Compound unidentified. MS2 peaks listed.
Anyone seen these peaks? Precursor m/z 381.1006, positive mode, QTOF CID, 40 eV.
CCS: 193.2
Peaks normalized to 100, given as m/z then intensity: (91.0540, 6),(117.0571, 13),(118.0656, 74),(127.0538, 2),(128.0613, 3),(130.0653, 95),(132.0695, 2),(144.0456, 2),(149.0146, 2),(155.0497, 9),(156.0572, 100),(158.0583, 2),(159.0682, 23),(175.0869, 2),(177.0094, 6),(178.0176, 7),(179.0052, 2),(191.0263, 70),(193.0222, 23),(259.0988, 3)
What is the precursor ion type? [M+H]+. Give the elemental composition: C21H17ClN2O3. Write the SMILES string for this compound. NC(=O)C1Cc2ccccc2N1C(=O)COc1ccc(Cl)c2ccccc12.
